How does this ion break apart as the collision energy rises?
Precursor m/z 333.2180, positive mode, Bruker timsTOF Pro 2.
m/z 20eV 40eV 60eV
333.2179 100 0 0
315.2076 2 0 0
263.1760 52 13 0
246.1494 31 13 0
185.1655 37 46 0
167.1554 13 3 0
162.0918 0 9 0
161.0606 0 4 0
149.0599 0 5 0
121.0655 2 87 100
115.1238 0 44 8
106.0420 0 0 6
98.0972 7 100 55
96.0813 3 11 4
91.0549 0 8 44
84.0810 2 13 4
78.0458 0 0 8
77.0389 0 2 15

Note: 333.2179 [C19H29N2O3+] is the top peak at low CE, replaced by 121.0655 [C8H9O+] once the energy is high.
1. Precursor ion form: [M+H]+
2. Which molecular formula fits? C19H28N2O3
3. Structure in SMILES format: COc1cccc(CC(=O)N2CCCC(CNC(=O)C(C)C)C2)c1
